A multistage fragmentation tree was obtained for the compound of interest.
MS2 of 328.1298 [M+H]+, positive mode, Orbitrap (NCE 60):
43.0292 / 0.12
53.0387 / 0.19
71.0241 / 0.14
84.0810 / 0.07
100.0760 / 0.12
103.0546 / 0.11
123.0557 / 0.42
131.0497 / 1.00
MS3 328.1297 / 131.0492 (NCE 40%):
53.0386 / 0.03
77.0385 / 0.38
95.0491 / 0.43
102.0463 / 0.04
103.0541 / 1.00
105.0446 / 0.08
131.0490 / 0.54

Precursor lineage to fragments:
C17H18N3O4+, minus C8H11N3O3 gives C9H7O+
Q: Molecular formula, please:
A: C17H17N3O4
Q: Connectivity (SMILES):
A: O=C(Cc1coc2ccccc12)NC1(c2ncon2)CCOCC1
Q: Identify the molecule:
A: 2-(1-benzofuran-3-yl)-N-[4-(1,2,4-oxadiazol-3-yl)oxan-4-yl]acetamide
